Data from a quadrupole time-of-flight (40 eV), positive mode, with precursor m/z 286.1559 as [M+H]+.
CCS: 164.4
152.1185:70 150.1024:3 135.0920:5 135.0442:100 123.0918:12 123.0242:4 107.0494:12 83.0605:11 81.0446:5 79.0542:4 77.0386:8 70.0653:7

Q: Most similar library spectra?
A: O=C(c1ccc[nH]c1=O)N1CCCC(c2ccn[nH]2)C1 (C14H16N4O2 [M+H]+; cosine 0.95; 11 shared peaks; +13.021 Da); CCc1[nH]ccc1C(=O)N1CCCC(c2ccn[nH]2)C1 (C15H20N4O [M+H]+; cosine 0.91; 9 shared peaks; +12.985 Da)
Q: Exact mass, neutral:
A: 285.1477
Q: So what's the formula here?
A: C16H19N3O2
Q: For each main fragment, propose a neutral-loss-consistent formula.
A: 152.1185 C8H14N3+; 135.0920 C8H11N2+; 135.0442 C8H7O2+; 123.0918 C7H11N2+; 107.0494 C7H7O+; 83.0605 C4H7N2+; 77.0386 C6H5+; 70.0653 C4H8N+
Q: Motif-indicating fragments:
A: 77.0386 = phenyl
Q: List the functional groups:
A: amide; phenol; benzene ring; piperidine; pyrazole
Q: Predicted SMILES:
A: Cc1ccc(C(=O)N2CCCC(c3ccn[nH]3)C2)c(O)c1
